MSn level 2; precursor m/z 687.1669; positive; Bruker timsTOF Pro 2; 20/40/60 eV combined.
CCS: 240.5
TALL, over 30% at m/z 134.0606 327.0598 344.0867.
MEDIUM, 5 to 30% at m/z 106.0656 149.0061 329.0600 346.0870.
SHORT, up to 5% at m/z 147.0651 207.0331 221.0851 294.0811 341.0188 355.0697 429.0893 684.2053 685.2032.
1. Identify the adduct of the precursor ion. [2M+H]+
2. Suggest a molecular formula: C17H14FN3O2S
3. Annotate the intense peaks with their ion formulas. 344.0867 C17H15FN3O2S+; 327.0598 C17H12FN2O2S+; 149.0061 C8H5OS+; 134.0606 C8H8NO+; 106.0656 C7H8N+
4. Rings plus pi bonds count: 12
5. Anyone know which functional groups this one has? amide, thioether, benzene ring, aryl fluoride
6. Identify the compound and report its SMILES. NC(=O)c1ccc(CSc2nnc(Cc3ccccc3F)o2)cc1
7. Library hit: 4-[({5-[(2-fluorophenyl)methyl]-1,3,4-oxadiazol-2-yl}sulfanyl)methyl]benzamide
